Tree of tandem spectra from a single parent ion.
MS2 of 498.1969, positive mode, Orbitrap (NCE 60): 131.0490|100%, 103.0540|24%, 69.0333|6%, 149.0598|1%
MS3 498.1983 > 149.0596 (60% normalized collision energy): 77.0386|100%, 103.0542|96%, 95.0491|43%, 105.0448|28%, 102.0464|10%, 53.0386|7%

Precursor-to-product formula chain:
C23H32NO11+ -(C14H23NO9)-> C9H9O2+
Adduct	[M+NH4]+
Formula	C23H28O11
Smiles	COC(=O)C1=CC(O)C(O)C(OC2OC(CO)C(O)C(O)C2OC(=O)C=Cc2ccccc2)C1
